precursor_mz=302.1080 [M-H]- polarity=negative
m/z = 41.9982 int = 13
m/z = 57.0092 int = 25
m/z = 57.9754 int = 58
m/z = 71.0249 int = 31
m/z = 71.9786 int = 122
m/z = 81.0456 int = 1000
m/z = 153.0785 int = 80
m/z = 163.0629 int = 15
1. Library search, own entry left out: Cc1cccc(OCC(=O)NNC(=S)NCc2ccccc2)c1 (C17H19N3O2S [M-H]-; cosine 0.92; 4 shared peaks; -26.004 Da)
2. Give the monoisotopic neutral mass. 303.1154
3. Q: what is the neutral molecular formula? C14H17N5OS
4. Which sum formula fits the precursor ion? C14H16N5OS-
5. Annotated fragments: 153.0785 C6H9N4O-; 81.0456 C4H5N2-; 71.9786 CN2S-
6. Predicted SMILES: Cc1ccn(CC(=O)NNC(=S)NCc2ccccc2)n1
7. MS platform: Orbitrap ID-X
8. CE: NCE 60%
